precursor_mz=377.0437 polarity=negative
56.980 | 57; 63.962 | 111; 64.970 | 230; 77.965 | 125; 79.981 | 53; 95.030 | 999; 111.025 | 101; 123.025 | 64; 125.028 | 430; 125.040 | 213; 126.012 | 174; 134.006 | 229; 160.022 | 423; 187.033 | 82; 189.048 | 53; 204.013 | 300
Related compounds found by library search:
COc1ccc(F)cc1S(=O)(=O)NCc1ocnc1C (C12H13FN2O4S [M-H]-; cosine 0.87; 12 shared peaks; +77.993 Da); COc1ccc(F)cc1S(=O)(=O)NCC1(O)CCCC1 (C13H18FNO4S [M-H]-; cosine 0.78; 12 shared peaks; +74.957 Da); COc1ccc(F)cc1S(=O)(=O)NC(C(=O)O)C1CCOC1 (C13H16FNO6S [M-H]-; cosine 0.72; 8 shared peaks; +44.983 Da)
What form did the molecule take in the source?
[M-H]-
What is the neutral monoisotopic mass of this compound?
378.0508
Formulas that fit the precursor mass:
C9H17ClF2N6O2S2 (-0.3 ppm), C17H15FN2O3S2 (+0.4 ppm), C10H19ClN2O9S (+2.6 ppm), C12H11ClN10OS (-4.4 ppm); 103 CHNOPSFCl formulas within 5 ppm
Which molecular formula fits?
C17H15FN2O3S2
Any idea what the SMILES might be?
COc1ccc(F)cc1S(=O)(=O)NCc1cccnc1-c1ccsc1
MS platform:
Orbitrap ID-X
Which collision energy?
60% (normalized)
